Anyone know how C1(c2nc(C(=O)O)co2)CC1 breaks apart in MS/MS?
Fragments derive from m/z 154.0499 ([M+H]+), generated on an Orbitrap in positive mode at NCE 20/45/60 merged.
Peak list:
(53.038, 46.8);(80.049, 10.3) = C5H6N+;(96.044, 2.9) = C5H6NO+;(108.044, 3.7) = C6H6NO+;(154.050, 100.0) = C7H8NO3+.
